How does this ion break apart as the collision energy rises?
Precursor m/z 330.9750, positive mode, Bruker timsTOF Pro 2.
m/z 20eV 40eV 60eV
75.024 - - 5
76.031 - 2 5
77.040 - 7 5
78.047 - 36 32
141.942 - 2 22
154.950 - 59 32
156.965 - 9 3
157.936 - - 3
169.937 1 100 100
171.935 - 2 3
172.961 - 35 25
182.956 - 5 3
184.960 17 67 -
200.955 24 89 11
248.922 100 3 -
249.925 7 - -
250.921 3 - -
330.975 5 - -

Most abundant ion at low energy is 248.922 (C7H6BrO3S+); at high energy it is 169.937 (C6H3BrO+).
{"adduct": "[M+H]+", "fragments": "248.922 C7H6BrO3S+, 184.960 C7H6BrO+, 172.961 C6H6BrO+, 169.937 C6H3BrO+, 154.950 C6H4Br+, 141.942 C5H3Br+, 78.047 C6H6+", "formula": "C11H11BrN2O3S", "name": "1-(4-bromo-2-methoxybenzenesulfonyl)-3-methyl-1H-pyrazole", "smiles": "c1c(Br)ccc(S(=O)(=O)n2ccc(C)n2)c1OC"}
